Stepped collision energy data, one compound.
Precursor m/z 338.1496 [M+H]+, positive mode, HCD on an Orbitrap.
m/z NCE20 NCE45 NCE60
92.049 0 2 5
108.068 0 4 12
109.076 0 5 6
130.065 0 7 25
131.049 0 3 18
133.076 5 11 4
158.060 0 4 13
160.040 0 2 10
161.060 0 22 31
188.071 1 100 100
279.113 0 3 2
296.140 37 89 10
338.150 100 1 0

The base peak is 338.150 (C19H20N3O3+) when the collision energy is low and 188.071 (C11H10NO2+) when it is high.
1. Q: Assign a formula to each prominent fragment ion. 296.140 C17H18N3O2+, 188.071 C11H10NO2+, 161.060 C10H9O2+, 160.040 C9H6NO2+, 158.060 C10H8NO+, 133.076 C8H9N2+, 131.049 C9H7O+, 130.065 C9H8N+
2. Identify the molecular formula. C19H19N3O3
3. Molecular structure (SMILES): CC(=O)N1N=C(c2ccc(N)cc2)c2cc3c(cc2CC1C)OCO3
4. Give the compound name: Talampanel
